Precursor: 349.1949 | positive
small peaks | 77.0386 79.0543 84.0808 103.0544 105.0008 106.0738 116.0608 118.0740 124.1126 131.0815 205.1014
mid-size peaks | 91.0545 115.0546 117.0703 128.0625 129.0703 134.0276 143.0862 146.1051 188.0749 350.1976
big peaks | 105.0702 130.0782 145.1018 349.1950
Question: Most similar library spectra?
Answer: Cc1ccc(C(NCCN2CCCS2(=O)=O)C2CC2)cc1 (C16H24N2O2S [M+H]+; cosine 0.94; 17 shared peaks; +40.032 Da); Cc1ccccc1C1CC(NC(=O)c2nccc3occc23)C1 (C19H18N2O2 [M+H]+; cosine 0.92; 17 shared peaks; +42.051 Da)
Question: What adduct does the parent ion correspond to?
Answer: [M+H]+
Question: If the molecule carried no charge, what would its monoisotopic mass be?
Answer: 348.1871
Question: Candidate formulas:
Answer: C19H28N2O2S (+1.4 ppm), C18H33ClO2S (-3.9 ppm), C20H29O3P (+6.3 ppm), C21H26F2O2 (-7.1 ppm), C12H28F3N4O2P (-7.4 ppm); 42 CHNOPSFCl formulas within 10 ppm
Question: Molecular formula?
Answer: C19H28N2O2S
Question: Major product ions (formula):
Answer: 145.1018 C11H13+; 134.0276 C4H8NO2S+; 130.0782 C10H10+; 129.0703 C10H9+; 117.0703 C9H9+; 115.0546 C9H7+; 105.0702 C8H9+; 91.0545 C7H7+
Question: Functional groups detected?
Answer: secondary amine, sulfonamide, benzene ring, piperidine
Question: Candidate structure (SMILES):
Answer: Cc1ccccc1C1CC(NC2CCN(S(=O)(=O)C3CC3)CC2)C1
Question: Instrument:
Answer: Bruker timsTOF Pro 2
Question: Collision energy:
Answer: 20/40/60 eV combined
Question: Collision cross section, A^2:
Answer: 182.1
